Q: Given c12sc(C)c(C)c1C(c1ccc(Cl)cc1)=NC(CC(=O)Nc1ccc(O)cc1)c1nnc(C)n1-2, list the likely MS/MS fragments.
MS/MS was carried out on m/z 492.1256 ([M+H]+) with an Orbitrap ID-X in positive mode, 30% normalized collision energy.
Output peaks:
383.0732 (100.0)
341.0619 (29.2)
246.0692 (11.1)
342.0694 (5.9)
355.0743 (4.9)
492.1248 (4.8)
218.0742 (4.1)
383.0148 (3.5)
314.0507 (3.5)
340.0656 (3.2)
